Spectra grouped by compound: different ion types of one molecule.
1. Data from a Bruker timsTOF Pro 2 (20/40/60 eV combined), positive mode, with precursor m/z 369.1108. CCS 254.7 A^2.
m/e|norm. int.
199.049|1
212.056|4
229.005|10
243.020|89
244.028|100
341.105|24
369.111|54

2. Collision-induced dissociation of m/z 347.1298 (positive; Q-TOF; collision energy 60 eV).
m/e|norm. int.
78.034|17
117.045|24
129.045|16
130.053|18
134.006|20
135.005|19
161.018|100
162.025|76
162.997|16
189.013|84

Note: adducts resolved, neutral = 346.1216 from 369.1108 as [M+Na]+; 346.1225 from 347.1298 as [M+H]+.
From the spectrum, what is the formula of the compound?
C15H18N6O2S
Major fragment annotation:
from the [M+H]+ precursor, 189.013 C9H5N2OS+; 162.025 C8H6N2S+; 161.018 C8H5N2S+; 130.053 C8H6N2+; 117.045 C7H5N2+
In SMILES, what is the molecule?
COC(=O)c1cccn2cc(CSc3nnnn3CC(C)C)nc12
